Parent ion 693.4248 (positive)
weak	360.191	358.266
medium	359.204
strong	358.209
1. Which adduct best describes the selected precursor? [2M+Na]+
2. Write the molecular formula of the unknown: C16H28F3N3O
3. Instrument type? Bruker timsTOF Pro 2
4. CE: 20/40/60 eV combined
5. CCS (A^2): 250.9
